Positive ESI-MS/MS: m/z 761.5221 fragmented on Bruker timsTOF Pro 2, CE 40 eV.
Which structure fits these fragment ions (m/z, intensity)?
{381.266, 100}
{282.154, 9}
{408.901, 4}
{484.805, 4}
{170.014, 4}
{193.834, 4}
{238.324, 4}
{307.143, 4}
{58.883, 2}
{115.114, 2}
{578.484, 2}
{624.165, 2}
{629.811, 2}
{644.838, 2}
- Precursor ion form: [2M+H]+
- Uncharged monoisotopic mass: 380.2576
- Elemental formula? C23H32N4O
- Double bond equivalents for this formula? 10
- Tentative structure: CC1CCN(C2CCC(NC(=O)NCc3cccc4cccnc34)CC2)CC1
